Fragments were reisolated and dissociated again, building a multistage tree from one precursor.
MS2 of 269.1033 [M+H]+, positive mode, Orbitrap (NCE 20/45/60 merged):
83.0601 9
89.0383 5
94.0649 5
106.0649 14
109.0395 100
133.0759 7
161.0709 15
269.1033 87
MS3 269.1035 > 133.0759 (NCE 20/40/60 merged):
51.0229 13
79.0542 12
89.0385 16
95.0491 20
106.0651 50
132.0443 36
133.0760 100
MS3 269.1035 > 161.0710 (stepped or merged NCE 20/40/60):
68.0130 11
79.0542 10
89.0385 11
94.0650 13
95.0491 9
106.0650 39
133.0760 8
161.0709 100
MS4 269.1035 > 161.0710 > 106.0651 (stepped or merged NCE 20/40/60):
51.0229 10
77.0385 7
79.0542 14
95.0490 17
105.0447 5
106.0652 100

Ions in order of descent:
C14H13N4O2+ -(C6H4N2O2)-> C8H9N2+
C14H13N4O2+ -(C5H4N2O)-> C9H9N2O+ -(C2HNO)-> C7H8N+
formula	C14H12N4O2
smiles	c1(NC(=O)c2cn[nH]c2C)cccc(-c2cnco2)c1
